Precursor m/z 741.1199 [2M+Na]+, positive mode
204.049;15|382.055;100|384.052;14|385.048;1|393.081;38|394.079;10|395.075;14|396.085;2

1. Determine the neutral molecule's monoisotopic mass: 359.0650
2. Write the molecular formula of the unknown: C18H17NO3S2
3. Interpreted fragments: 382.055 C18H17NNaO3S2+
4. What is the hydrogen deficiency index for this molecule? 11
5. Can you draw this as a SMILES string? COc1ccc(-c2nc(CS(=O)(=O)c3ccc(C)cc3)cs2)cc1
6. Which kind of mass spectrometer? Bruker timsTOF Pro 2
7. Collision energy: 60 eV
8. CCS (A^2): 258.7
